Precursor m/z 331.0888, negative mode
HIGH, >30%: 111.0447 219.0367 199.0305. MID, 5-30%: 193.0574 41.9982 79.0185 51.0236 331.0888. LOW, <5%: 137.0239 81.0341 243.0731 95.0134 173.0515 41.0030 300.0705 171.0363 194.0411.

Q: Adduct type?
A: [M-H]-
Q: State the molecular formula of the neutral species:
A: C17H14F2N2O3
Q: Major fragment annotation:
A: 219.0367 C14H4FN2-; 193.0574 C10H7F2N2-; 111.0447 C6H7O2-; 79.0185 C5H3O-; 51.0236 C4H3-; 41.9982 CNO-
Q: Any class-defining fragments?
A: 41.9982 = cyanate
Q: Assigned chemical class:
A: Organoheterocyclic compounds > Quinolines and derivatives > Haloquinolines
Q: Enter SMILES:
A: c12nc(C)cc(NC(=O)c3ccc(COC)o3)c1cc(F)cc2F
Q: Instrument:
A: Orbitrap ID-X
Q: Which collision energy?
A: NCE 45%
